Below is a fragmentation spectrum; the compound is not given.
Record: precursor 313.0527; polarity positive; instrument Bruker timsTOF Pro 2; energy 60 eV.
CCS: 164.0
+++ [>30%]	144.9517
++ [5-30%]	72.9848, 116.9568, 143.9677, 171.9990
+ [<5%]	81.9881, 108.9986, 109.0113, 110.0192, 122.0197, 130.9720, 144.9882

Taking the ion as [M+H]+, the neutral mass is 313.0527 - 1.0073 = 312.0454 Da.
Of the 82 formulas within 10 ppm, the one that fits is C12H13ClN4O2S (+2.1 ppm, RDBE 8).
How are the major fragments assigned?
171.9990 C7H7ClNS+, loss of C5H7N3O2
144.9517 C5H2ClOS+, loss of C7H12N4O
143.9677 C5H3ClNS+, loss of C7H11N3O2
116.9568 C4H2ClS+, loss of C8H12N4O2
81.9881 C4H2S+, loss of C8H12ClN4O2
Confirmed: CC(Cn1cccn1)(NC(=O)c1cscc1Cl)C(N)=O (C12H13ClN4O2S).
